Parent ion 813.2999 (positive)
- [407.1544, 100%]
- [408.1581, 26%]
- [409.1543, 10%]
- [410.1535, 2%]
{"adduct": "[2M+H]+", "neutral_mass": "406.1463", "formula": "C22H22N4O2S", "instrument": "Bruker timsTOF Pro 2", "collision_energy": "20 eV", "ccs": "271.3"}
